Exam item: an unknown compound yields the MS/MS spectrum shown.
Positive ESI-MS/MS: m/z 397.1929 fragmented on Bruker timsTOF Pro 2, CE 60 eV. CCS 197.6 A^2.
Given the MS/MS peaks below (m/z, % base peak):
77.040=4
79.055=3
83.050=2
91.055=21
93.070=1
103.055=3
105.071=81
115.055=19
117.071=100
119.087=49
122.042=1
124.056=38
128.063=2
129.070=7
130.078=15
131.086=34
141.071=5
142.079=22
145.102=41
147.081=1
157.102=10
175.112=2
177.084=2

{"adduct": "[M+H]+", "neutral_mass": "396.1849", "precursor_ion": "C23H26FN2O3+", "fragments": "157.102 C12H13+; 129.070 C10H9+; 124.056 C7H7FN+", "formula": "C23H25FN2O3", "rdbe": "12", "groups": "amide, lactam, benzene ring, aryl fluoride", "smiles": "Cc1ccc(C2(C(=O)NC3CCN(c4ccccc4F)C3=O)CCOCC2)cc1"}
